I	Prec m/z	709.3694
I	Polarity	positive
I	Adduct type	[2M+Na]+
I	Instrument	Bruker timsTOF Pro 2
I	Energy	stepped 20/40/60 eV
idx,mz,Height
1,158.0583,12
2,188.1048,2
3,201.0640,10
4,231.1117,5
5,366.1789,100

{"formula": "C19H25N3O3", "smiles": "COCCN(Cc1ccccc1)C(=O)NCc1c(C)cc(C)[nH]c1=O"}
